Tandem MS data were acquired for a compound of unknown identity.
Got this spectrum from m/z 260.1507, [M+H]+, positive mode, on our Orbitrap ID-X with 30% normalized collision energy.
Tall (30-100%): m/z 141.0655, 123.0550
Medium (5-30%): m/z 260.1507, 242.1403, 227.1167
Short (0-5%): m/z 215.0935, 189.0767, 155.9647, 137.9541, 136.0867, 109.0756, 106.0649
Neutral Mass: 259.1433
Neutral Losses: H2O (water) to 242.1403
Formula: C13H17N5O
Rdbe: 8
Groups: amide, aniline nitrogen, pyridine, pyrazole
Smiles: Cc1cc(C(=O)Nc2cccnc2N(C)C)nn1C
